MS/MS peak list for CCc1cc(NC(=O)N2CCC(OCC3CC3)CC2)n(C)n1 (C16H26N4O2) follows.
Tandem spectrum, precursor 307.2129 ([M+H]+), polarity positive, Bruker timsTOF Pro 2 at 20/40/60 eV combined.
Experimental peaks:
307.2135 10
156.1388 14
152.0828 100
124.0511 20
96.0564 3
84.0815 6
CCS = 185.7
